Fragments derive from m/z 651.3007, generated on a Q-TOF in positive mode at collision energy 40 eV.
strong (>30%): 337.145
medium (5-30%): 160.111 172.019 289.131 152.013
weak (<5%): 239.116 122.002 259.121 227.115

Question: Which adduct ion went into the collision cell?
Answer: [2M+Na]+
Question: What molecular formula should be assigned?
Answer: C14H20F2N4O2
Question: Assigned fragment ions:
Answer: 160.111 C9H15NNa+
Question: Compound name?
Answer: 2-[4-(2-cyclopentylpyrrolidine-1-carbonyl)-1H-1,2,3-triazol-1-yl]-2,2-difluoroethan-1-ol
Question: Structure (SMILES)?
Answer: O=C(c1cn(C(F)(F)CO)nn1)N1CCCC1C1CCCC1
